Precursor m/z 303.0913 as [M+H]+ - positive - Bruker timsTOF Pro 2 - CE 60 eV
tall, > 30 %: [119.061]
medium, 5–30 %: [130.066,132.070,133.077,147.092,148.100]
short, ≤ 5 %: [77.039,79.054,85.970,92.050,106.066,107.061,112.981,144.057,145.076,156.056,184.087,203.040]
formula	C14H14N4O2S
precursor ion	C14H15N4O2S+
fragments	148.100 C9H12N2+; 130.066 C9H8N+; 119.061 C7H7N2+
rdbe	10
smiles	CC(=O)N1CCCN(C(=O)c2cnsn2)c2ccccc21
